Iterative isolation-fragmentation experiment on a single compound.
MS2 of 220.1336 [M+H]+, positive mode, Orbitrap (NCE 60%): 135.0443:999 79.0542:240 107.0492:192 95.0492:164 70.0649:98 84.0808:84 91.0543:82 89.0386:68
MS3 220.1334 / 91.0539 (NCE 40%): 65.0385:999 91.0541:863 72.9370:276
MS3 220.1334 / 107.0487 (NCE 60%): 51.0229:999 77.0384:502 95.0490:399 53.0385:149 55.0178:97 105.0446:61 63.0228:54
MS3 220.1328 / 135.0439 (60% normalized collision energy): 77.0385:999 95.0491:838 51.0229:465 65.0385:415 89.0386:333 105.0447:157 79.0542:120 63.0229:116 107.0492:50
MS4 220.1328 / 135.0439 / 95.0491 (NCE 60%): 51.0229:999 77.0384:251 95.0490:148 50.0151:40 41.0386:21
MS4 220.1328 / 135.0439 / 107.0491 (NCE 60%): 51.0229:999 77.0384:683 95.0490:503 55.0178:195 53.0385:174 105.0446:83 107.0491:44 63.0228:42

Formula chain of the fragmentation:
C13H18NO2+, minus C6H11NO2 gives C7H7+
C13H18NO2+, minus C6H11NO gives C7H7O+
C13H18NO2+, minus C5H11N gives C8H7O2+, minus C2O gives C6H7O+
C13H18NO2+, minus C5H11N gives C8H7O2+, minus CO gives C7H7O+
{"formula": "C13H17NO2", "smiles": "OC(=O)c1cccc(CN2CCCCC2)c1"}
